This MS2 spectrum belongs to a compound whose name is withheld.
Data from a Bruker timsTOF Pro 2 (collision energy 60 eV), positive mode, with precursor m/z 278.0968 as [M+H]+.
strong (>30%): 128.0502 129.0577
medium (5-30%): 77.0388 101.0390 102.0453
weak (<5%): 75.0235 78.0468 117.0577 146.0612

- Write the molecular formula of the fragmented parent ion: C13H16N3O2S+
- Which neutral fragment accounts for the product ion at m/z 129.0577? C4H9N2O2S
- Give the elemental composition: C13H15N3O2S
- double_bond_equivalents: 8
- Canonical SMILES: NC1CCN(S(=O)(=O)c2cccc3ncccc23)C1
